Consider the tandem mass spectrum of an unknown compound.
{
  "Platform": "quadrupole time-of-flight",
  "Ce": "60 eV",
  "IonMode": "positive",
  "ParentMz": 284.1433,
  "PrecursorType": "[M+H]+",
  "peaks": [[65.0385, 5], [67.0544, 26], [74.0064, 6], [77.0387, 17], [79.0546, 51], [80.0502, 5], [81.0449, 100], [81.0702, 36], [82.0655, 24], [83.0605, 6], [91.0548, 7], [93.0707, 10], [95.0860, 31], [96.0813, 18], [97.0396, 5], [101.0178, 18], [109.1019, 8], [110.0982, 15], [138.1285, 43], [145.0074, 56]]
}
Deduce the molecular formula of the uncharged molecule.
C13H21N3O2S
Structure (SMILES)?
Cn1cnc(S(=O)(=O)N2CCC3(CCCCC3)C2)c1
